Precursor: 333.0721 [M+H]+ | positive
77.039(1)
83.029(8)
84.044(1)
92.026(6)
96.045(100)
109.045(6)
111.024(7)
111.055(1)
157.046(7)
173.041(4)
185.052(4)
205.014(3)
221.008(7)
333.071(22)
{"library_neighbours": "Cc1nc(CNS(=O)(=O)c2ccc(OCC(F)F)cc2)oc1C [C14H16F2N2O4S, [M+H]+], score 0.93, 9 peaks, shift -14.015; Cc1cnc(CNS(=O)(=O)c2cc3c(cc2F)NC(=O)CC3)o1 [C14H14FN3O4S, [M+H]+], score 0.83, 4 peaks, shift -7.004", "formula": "C13H14F2N2O4S", "fragments": "221.008 C8H7F2O3S+; 157.046 C8H7F2O+; 96.045 C5H6NO+", "groups": "sulfonamide; benzene ring", "smiles": "Cc1cnc(CNS(=O)(=O)c2ccc(OCC(F)F)cc2)o1", "instrument": "Bruker timsTOF Pro 2", "collision_energy": "20/40/60 eV combined", "ccs": "175.4"}
